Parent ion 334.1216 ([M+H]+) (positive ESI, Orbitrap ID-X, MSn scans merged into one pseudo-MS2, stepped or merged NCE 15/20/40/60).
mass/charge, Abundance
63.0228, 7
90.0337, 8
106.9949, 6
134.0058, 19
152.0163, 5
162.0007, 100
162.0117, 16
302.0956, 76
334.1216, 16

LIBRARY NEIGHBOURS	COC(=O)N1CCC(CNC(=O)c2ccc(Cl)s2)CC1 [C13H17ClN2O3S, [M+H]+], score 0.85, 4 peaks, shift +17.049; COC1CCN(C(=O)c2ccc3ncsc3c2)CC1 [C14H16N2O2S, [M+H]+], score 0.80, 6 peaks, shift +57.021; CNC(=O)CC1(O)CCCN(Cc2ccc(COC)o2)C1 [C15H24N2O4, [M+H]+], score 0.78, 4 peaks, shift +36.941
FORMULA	C16H19N3O3S
FRAGMENTS	302.0956 C15H16N3O2S+, 162.0007 C8H4NOS+, 134.0058 C7H4NS+, 90.0337 C6H4N+, 63.0228 C5H3+
NEUTRAL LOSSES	CH4O (methanol) to 302.0956
SMILES	COC(=O)N1CCC(CNC(=O)c2ccc3ncsc3c2)CC1
